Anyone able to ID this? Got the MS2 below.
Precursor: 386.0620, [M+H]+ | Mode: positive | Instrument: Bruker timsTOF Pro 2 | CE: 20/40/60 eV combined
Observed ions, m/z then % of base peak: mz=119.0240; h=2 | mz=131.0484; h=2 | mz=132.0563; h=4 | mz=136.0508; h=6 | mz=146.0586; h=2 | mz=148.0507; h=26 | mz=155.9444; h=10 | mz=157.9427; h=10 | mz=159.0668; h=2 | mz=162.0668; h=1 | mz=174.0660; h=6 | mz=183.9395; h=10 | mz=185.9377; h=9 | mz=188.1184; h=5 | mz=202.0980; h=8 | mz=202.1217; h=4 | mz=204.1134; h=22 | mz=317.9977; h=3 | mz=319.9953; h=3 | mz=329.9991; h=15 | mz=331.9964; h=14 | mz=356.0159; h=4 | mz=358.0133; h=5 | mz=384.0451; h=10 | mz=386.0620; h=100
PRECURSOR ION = C17H17BrN5O+
FORMULA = C17H16BrN5O
RDBE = 12
GROUPS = aniline nitrogen; pyridine; piperidine; aryl bromide
SMILES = Brc1cncc(-c2nc(-c3ccc(N4CCCCC4)nc3)no2)c1
NAME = 5-[5-(5-bromopyridin-3-yl)-1,2,4-oxadiazol-3-yl]-2-(piperidin-1-yl)pyridine
